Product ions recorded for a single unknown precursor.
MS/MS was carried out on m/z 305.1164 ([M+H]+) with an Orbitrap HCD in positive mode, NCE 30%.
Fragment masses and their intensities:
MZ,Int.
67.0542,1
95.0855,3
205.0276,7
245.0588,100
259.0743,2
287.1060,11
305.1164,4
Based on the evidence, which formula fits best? C15H17ClN4O. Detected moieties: alcohol, aniline nitrogen, nitrile, pyridine, pyrrolidine, imidazole, aryl chloride. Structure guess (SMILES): CC(O)CC1CCCN1c1nc2cc(Cl)ccn2c1C#N.
